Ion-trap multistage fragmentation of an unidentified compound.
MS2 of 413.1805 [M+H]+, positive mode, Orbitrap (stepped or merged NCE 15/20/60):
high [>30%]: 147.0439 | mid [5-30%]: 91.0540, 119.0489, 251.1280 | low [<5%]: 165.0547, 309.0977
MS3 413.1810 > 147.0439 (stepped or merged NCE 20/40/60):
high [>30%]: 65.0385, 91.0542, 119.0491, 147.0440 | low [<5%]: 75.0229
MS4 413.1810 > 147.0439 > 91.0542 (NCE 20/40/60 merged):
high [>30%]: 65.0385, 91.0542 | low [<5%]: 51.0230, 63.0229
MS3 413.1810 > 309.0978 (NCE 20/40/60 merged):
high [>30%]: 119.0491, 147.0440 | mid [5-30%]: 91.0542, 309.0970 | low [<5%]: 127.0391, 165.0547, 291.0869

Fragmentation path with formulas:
C20H29O9+ -(C11H22O7)-> C9H7O2+ -(C2O2)-> C7H7+
1. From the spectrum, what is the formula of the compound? C20H28O9
2. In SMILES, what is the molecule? O(C(C)CC(C)OC(=O)C=Cc1ccc(O)cc1)C1OC(CO)C(O)C(O)C1O
